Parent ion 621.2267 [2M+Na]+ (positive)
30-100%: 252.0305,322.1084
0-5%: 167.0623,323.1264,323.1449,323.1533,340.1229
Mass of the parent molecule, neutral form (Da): 299.1191
Molecular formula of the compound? C14H21NO4S
Annotate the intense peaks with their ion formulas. 322.1084 C14H21NNaO4S+, 252.0305 C9H11NNaO4S+
What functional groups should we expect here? sulfonamide, benzene ring
Annotated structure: CCC(C)(C)NS(=O)(=O)c1ccc2c(c1)OCCCO2
Assigned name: N-(2-methylbutan-2-yl)-3,4-dihydro-2H-1,5-benzodioxepine-7-sulfonamide
Instrument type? Bruker timsTOF Pro 2
CE: 60 eV
CCS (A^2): 253.4
